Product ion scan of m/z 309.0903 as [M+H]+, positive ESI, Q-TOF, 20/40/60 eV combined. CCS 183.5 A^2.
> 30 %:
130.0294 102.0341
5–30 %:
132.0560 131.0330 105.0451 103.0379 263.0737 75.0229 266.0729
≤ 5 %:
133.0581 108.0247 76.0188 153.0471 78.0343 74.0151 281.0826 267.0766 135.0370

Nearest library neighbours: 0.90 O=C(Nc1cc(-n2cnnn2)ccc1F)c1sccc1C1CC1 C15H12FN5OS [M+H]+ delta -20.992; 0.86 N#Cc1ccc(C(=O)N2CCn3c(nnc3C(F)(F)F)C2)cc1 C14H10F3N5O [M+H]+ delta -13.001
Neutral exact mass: 308.0822
Provide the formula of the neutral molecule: C15H9FN6O
Which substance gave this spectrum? 4-cyano-N-[2-fluoro-5-(1H-1,2,3,4-tetrazol-1-yl)phenyl]benzamide
Structure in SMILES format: N#Cc1ccc(C(=O)Nc2cc(-n3cnnn3)ccc2F)cc1
